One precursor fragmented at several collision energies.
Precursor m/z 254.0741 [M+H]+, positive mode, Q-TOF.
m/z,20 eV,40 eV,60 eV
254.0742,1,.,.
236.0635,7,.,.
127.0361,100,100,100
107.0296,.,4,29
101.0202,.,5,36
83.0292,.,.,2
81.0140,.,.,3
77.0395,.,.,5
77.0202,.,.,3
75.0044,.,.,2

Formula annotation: C11H9F2N3O2
SMILES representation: Cc1c(C(=O)O)nnn1Cc1ccc(F)cc1F
